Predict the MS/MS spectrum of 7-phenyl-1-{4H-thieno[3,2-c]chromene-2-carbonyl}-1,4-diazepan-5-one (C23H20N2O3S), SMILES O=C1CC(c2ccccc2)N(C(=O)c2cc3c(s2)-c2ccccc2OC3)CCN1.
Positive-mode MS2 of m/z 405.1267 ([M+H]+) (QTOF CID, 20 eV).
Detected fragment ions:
tall [30-100%] at m/z 215.0164; 173.1077; 131.0494.
medium [5-30%] at m/z 405.1272; 301.0650; 275.0849; 257.0749; 217.0975.
